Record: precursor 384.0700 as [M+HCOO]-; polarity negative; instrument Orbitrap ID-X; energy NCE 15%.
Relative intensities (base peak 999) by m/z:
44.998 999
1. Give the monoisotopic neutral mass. 339.0711
2. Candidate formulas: C14H9N7O4 (+0.6 ppm), C14H17N3O3S2 (+2.0 ppm), C13H13F4NO5 (-3.5 ppm); 49 CHNOPSFCl formulas within 5 ppm
3. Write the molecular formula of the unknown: C14H17N3O3S2
4. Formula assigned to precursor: C15H18N3O5S2-
5. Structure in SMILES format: Cn1cc(C(=O)N2CCC(S(C)(=O)=O)C2)c(-c2cccs2)n1
